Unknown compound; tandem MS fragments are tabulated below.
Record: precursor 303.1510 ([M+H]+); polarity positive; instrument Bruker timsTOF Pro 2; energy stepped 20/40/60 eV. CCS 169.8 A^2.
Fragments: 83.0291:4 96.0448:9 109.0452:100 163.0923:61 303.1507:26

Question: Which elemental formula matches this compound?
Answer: C17H19FN2O2
Question: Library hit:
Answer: 1-(2-fluorophenyl)-N-[(3-methyl-1,2-oxazol-5-yl)methyl]cyclopentane-1-carboxamide
Question: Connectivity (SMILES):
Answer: Cc1cc(CNC(=O)C2(c3ccccc3F)CCCC2)on1
